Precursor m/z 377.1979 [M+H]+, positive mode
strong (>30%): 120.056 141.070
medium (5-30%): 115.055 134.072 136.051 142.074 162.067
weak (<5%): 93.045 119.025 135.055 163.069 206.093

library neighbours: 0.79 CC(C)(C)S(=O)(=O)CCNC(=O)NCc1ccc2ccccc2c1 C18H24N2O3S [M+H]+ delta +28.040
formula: C22H24N4O2
smiles: CN(Cc1cccc2ccccc12)C(=O)Nc1cccnc1N1CCOCC1
instrument: Bruker timsTOF Pro 2
collision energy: 60 eV
ccs: 186.8
